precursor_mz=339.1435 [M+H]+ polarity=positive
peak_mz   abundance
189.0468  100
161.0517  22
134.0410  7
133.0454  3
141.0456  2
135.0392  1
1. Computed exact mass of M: 338.1354
2. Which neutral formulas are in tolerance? C8H19ClF4N8 (+1.5 ppm), C16H17F3N4O (+2.3 ppm), C15H28Cl2N2S (+3.5 ppm), C14H22N6S2 (+4.4 ppm); 56 CHNOPSFCl formulas within 10 ppm
3. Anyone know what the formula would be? C16H17F3N4O
4. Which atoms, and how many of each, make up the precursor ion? C16H18F3N4O+
5. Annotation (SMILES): FC(F)CN1CCN(C(=O)c2ccc(-n3cccn3)c(F)c2)CC1
6. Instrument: Bruker timsTOF Pro 2
7. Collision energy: 40 eV
8. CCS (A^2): 180.8
